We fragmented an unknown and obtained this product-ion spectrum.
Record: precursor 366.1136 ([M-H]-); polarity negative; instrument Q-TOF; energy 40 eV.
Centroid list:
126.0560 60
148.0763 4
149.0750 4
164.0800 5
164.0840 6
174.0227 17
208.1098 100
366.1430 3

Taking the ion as [M-H]-, the neutral mass is 366.1136 + 1.0073 = 367.1209 Da.
Accurate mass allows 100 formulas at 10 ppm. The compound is C16H21N3O5S (+1.9 ppm, 8 rings plus double bonds).
Proposed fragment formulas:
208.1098 C10H14N3O2-, loss of C6H6O3S
174.0227 C6H8NO3S-, loss of C10H12N2O2
164.0840 C8H10N3O-, loss of C8H10O4S
148.0763 C9H10NO-, loss of C7H10N2O4S
Substructure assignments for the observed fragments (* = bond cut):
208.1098 *NCC1CCC(c2nc(C3CC3)no2)O1
174.0227 *NS(=O)(=O)c1cc(C)oc1C
Conclusion: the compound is Cc1cc(S(=O)(=O)NCC2CCC(c3nc(C4CC4)no3)O2)c(C)o1, formula C16H21N3O5S.
